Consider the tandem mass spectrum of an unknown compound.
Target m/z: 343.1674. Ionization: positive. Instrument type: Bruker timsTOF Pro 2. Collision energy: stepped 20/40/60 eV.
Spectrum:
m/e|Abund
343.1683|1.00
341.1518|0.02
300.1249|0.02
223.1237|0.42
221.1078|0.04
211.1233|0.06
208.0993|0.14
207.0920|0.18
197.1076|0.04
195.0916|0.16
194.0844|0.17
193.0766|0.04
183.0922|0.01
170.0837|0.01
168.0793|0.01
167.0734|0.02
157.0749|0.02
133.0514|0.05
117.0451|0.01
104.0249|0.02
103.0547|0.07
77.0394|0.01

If [M+H]+ is correct, the neutral compound is 343.1674 - 1.0073 = 342.1601 Da.
Candidates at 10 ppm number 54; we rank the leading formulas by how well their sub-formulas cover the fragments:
C17H19FN6O -0.9 ppm, 98%
C20H18N6 +2.4 ppm, 97%
C12H22N8O2S +4.3 ppm, 97%
C19H23ClN4 -2.9 ppm, 95%
C17H22N6S -7.4 ppm, 95%
Result: C20H18N6 (+2.4 ppm, RDBE 15). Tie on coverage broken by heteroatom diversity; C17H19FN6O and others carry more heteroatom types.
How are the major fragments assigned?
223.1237 C15H15N2+, loss of C5H4N4
208.0993 C14H12N2+, loss of C6H7N4
207.0920 C14H11N2+, loss of C6H8N4
195.0916 C13H11N2+, loss of C7H8N4
194.0844 C13H10N2+, loss of C7H9N4
The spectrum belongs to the C20H18N6 compound N#Cc1nccc(N2CCC(c3nccc(-c4ccccc4)n3)CC2)n1.
